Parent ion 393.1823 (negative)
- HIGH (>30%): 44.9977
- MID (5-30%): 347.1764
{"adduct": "[M+HCOO]-", "neutral_mass": "348.1838", "formula": "C22H24N2O2", "rdbe": "12", "groups": "amide, alcohol, benzene ring, indole", "smiles": "c1cccc(C(O)C2(CNC(=O)c3cn(CC)c4ccccc34)CC2)c1", "instrument": "Orbitrap ID-X", "collision_energy": "NCE 15/20/60 merged"}
